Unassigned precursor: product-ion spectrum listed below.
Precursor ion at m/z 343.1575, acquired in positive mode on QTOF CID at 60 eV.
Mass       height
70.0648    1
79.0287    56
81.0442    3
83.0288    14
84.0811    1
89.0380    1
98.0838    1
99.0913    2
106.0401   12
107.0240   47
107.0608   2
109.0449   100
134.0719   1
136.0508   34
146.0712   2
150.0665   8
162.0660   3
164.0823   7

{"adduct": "[M+H]+", "formula": "C18H19FN4O2", "smiles": "c1nccnc1C(=O)N1CCCN(C(=O)Cc2cccc(F)c2)CC1"}
